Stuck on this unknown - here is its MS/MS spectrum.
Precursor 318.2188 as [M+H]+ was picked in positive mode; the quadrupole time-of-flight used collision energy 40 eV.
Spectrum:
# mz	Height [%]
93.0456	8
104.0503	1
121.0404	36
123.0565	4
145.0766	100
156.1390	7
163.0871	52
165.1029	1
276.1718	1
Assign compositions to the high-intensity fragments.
163.0871 C9H11N2O+; 156.1390 C9H18NO+; 145.0766 C9H9N2+; 123.0565 C6H7N2O+; 121.0404 C6H5N2O+; 93.0456 C5H5N2+
Fragment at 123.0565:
C6H7N2O+
Loss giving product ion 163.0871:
C9H17NO
Composition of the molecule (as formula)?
C18H27N3O2
Give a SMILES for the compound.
CCOC1CC2(CCN(C(=O)c3cccnc3NC(C)C)C2)C1
